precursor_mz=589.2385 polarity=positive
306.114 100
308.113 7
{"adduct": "[2M+Na]+", "formula": "C14H21NO3S", "fragments": "306.114 C14H21NNaO3S+", "instrument": "Bruker timsTOF Pro 2", "collision_energy": "20 eV", "ccs": "249.5"}
